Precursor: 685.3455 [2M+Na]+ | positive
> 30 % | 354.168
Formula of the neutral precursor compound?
C19H25NO4
The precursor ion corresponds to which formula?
C38H50N2NaO8+
Determine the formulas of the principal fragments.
354.168 C19H25NNaO4+
Which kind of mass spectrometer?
Bruker timsTOF Pro 2
Which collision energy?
20 eV
Collision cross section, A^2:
243.6
